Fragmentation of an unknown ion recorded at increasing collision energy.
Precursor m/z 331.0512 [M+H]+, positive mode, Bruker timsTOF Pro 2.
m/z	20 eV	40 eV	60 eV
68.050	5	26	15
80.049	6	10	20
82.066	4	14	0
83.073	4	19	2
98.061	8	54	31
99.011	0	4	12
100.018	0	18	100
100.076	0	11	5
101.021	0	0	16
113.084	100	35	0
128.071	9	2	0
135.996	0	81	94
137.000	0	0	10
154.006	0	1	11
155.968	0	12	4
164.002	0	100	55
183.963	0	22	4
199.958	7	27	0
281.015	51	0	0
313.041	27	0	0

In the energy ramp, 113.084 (C6H11NO+) starts as the base peak and 100.018 (C7H2N+) ends as it.
Fragments	313.041 C13H14ClN2O3S+; 281.015 C12H10ClN2O2S+; 199.958 C7H3ClNO2S+; 183.963 C7H3ClNOS+; 155.968 C6H3ClNS+; 135.996 C7H3ClN+; 113.084 C6H11NO+; 100.076 C5H10NO+
Formula	C13H15ClN2O4S
Smiles	COC1CC(CO)N(S(=O)(=O)c2ccc(C#N)cc2Cl)C1
